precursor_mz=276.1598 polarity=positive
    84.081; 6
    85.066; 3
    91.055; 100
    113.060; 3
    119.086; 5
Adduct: [M+H]+
Formula: C16H21NO3
Precursor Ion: C16H22NO3+
Fragments: 119.086 C9H11+, 91.055 C7H7+, 84.081 C5H10N+
Diagnostic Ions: 91.055 = benzyl/tropylium
Name: 2-(2-benzylpropanamido)-2-cyclopropylpropanoic acid
Smiles: CC(Cc1ccccc1)C(=O)NC(C)(C(=O)O)C1CC1
Instrument: Bruker timsTOF Pro 2
Collision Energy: 40 eV
Ccs: 160.0
